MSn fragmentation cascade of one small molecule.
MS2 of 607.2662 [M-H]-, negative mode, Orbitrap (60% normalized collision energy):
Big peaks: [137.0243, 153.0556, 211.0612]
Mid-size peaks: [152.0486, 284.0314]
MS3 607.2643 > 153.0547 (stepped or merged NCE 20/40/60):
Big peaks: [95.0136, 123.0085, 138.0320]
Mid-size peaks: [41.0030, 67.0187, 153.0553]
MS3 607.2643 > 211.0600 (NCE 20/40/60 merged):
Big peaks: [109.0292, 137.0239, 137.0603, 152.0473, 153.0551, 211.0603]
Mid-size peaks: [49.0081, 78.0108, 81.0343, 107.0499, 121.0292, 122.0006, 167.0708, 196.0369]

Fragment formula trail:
C33H39N2O9- -(C25H30N2O6)-> C8H9O3-
C33H39N2O9- -(C23H28N2O4)-> C10H11O5-
formula	C33H40N2O9
class	Yohimbine alkaloids
smiles	COC(=O)C1C2CC3c4[nH]c5cc(OC)ccc5c4CCN3CC2CC(OC(=O)c2cc(OC)c(OC)c(OC)c2)C1OC
name	reserpine
